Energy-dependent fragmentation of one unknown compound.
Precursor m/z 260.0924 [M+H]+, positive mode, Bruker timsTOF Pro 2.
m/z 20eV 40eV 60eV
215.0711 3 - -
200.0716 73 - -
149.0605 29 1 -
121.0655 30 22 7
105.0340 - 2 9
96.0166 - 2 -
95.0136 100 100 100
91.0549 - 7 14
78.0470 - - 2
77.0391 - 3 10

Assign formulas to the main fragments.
200.0716 C12H10NO2+, 149.0605 C9H9O2+, 121.0655 C8H9O+, 95.0136 C5H3O2+, 91.0549 C7H7+
Formula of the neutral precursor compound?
C14H13NO4
Output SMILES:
COC(=O)C(NC(=O)c1ccoc1)c1ccccc1
